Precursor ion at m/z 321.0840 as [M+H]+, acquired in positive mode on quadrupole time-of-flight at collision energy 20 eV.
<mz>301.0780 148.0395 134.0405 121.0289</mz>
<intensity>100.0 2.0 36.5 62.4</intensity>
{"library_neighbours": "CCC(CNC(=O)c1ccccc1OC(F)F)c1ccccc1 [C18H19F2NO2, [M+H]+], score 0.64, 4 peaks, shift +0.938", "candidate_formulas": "C7H18Cl2N6O4 (+0.2 ppm), C16H11F3N2O2 (-1.7 ppm), C16H17ClN2OS (+5.3 ppm), C15H16ClF3O2 (-7.4 ppm); 79 CHNOPSFCl formulas within 10 ppm", "formula": "C16H11F3N2O2", "groups": "amide, nitrile, benzene ring, aryl fluoride", "smiles": "N#Cc1ccc(CNC(=O)c2ccccc2OC(F)F)c(F)c1"}
